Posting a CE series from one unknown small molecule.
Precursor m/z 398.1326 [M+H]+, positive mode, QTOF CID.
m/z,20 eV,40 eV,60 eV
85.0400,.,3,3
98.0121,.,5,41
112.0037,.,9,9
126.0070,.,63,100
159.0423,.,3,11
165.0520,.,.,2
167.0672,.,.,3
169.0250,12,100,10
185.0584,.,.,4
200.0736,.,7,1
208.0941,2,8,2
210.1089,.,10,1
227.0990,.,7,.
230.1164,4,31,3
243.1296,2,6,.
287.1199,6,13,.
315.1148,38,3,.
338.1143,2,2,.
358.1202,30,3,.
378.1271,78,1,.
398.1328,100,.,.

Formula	C18H18F3N3O4
Smiles	COc1c(C(=O)N2CCCC(c3cccc(C(F)(F)F)c3)C2)[nH]c(=O)[nH]c1=O
